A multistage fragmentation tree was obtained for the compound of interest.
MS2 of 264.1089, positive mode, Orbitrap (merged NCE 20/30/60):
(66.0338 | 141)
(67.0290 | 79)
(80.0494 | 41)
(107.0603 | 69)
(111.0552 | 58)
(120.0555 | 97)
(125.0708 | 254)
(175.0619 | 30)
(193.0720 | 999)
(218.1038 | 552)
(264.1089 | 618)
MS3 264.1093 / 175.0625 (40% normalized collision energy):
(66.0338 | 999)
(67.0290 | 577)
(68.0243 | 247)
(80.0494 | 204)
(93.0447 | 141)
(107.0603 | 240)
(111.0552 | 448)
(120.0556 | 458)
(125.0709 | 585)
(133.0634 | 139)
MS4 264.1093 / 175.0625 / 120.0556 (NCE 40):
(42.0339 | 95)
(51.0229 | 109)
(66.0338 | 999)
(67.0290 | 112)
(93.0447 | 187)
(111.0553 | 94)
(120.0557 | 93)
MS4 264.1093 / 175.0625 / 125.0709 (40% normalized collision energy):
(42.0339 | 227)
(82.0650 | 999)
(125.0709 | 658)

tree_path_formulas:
C11H14N5O3+, minus C3H7NO2 gives C8H7N4O+, minus C2HNO gives C6H6N3+
ADDUCT	[M+H]+
FORMULA	C11H13N5O3
SMILES	Cc1cc(C)n2nc(C(=O)N(C)CC(=O)O)nc2n1
